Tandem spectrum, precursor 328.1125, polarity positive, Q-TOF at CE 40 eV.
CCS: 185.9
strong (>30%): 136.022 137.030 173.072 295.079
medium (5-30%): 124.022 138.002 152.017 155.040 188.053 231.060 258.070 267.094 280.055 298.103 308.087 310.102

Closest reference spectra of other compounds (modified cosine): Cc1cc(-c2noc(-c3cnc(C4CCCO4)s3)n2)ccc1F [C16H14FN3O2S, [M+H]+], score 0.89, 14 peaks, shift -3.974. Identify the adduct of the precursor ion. [M+H]+. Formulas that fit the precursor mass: C8H19FN7O2PS (+2.9 ppm), C17H17N3O2S (+3.3 ppm), C16H16F3NO3 (-9.2 ppm); 58 CHNOPSFCl formulas within 10 ppm. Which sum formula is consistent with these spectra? C17H17N3O2S. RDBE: 11. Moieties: benzene ring; thiazole. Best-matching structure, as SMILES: CCc1ccc(-c2noc(-c3cnc(C4CCCO4)s3)n2)cc1.
